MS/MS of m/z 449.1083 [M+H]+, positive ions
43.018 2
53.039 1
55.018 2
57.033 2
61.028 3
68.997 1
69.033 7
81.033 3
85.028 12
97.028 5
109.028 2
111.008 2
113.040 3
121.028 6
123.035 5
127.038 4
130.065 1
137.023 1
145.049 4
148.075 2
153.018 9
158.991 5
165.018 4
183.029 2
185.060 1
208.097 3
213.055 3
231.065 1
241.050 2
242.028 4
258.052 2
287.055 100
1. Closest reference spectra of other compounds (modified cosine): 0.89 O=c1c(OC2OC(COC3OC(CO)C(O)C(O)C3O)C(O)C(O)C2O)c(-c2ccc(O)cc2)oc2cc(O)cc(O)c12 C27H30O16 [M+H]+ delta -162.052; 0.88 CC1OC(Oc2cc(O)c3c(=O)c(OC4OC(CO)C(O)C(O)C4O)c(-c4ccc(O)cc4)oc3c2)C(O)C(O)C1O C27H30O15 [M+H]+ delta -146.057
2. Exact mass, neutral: 448.1006
3. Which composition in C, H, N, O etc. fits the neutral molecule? C21H20O11
4. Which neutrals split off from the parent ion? C6H10O5 (an anhydrohexose) to 287.055
5. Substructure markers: 153.018 = flavonoid A-ring RDA ion (1,3A+)
6. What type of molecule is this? Flavonoids / Flavonoid glycosides
7. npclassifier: Shikimates and Phenylpropanoids > Flavonoids
8. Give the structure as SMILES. O=c1c(OC2OC(CO)C(O)C(O)C2O)c(-c2ccc(O)cc2)oc2cc(O)cc(O)c12
9. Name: Astragalin
10. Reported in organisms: Camellia sinensis, Phaseolus vulgaris, Ginkgo biloba and 534 more
11. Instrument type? Orbitrap ID-X
12. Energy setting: NCE 15/20/60 merged
